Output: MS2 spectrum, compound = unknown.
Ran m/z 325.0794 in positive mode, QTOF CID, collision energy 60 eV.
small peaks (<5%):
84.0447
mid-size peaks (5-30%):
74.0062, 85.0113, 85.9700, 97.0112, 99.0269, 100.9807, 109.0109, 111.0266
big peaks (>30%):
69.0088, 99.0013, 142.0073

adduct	[M+H]+
formula	C13H16N4O2S2
smiles	Cc1nnc(NC(=O)N2CC(C)OC(c3ccsc3)C2)s1
